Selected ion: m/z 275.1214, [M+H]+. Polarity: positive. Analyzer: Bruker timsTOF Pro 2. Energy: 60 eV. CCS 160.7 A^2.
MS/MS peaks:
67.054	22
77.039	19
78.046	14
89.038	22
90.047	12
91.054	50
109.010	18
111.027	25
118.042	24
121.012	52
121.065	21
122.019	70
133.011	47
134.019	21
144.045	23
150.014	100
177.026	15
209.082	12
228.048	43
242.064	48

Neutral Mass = 274.1140
Precursor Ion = C15H19N2OS+
Fragments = 242.064 C14H12NOS+; 133.011 C8H5S+; 91.054 C7H7+
Formula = C15H18N2OS
Rdbe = 8
Groups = methoxy; primary amine; benzene ring; thiazole
Smiles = c1(-c2csc(C3(N)CCCC3)n2)ccccc1OC
